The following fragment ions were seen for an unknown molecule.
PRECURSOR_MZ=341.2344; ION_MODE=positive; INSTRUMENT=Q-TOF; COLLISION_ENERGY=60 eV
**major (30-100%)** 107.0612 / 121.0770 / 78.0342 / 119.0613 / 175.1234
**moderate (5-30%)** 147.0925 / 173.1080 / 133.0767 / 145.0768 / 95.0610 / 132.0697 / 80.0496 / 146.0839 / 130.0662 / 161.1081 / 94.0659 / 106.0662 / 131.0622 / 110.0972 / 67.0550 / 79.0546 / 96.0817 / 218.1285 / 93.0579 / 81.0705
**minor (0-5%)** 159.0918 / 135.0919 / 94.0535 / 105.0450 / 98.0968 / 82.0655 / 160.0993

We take [M+H]+, so the intact neutral weighs 341.2344 - 1.0073 = 340.2271 Da.
Considering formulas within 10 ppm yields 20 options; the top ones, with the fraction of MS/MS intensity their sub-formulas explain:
C17H29FN4O2 -1.0 ppm, 89%
C20H28N4O +2.4 ppm, 100%
C18H33N2O2P -2.5 ppm, 89%
C13H25FN10 +6.9 ppm, 100%
Fragment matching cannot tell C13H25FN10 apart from C20H28N4O; the correct formula is C20H28N4O (+2.4 ppm, RDBE 9).
Taking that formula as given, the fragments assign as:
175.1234 C11H15N2+, loss of C9H14N2O
121.0770 C7H9N2+, loss of C13H20N2O
119.0613 C7H7N2+, loss of C13H22N2O
107.0612 C6H7N2+, loss of C14H22N2O
78.0342 C5H4N+, loss of C15H25N3O
Matched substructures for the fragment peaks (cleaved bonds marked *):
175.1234 *CC1CCN(c2ccccn2)CC1
78.0342 *c1ccccn1
The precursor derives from 1-cyano-N-ethyl-N-{[1-(pyridin-2-yl)piperidin-4-yl]methyl}cyclopentane-1-carboxamide (C20H28N4O), SMILES CCN(CC1CCN(c2ccccn2)CC1)C(=O)C1(C#N)CCCC1.
